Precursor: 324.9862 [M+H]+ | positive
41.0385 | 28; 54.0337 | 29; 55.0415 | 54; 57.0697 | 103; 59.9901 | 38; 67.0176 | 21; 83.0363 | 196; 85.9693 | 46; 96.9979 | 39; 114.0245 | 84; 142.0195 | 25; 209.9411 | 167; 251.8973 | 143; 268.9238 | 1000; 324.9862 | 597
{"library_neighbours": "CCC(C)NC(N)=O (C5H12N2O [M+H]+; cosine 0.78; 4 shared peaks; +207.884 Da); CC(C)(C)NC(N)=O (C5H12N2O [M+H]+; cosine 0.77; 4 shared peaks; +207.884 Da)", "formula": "C9H13IN2OS", "precursor_ion": "C9H14IN2OS+", "fragments": "268.9238 C5H6IN2OS+; 251.8973 C5H3INOS+; 57.0697 C4H9+", "neutral_losses": "C4H8 (butene) to 268.9238", "smiles": "CCCCSc1nc(=O)c(I)c(C)[nH]1", "instrument": "Orbitrap ID-X", "collision_energy": "merged NCE 20/30/60"}
